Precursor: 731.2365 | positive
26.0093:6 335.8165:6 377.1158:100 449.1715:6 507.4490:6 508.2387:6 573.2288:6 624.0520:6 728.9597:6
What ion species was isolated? [2M+Na]+
Which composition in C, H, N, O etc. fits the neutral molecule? C16H22N2O5S
MS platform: Bruker timsTOF Pro 2
Collision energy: 40 eV
CCS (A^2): 268.2
